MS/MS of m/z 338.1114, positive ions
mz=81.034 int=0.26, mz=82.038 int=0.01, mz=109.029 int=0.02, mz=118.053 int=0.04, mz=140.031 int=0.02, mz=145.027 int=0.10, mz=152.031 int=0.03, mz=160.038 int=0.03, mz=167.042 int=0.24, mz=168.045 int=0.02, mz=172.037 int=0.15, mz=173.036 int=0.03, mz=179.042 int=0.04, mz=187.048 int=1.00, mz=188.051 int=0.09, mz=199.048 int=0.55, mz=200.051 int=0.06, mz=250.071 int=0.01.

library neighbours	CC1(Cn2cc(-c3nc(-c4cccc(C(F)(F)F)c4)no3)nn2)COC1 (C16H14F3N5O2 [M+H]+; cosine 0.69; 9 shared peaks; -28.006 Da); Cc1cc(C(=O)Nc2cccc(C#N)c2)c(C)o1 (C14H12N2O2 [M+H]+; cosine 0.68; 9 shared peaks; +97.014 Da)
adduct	[M+H]+
candidate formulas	C16H14F3N3O2 (+0.9 ppm), C13H16ClN7O2 (-3.8 ppm), C18H15N3O4 (-6.3 ppm), C11H15N9O2S (-8.4 ppm), C12H19NO10 (+9.6 ppm); 73 CHNOPSFCl formulas within 10 ppm
formula	C16H14F3N3O2
fragments	199.048 C9H6F3N2+; 187.048 C8H6F3N2+; 167.042 C8H5F2N2+
smiles	CN(Cc1nc2cc(C(F)(F)F)ccc2[nH]1)C(=O)Cc1ccoc1
instrument	Bruker timsTOF Pro 2
collision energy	60 eV
ccs	177.4
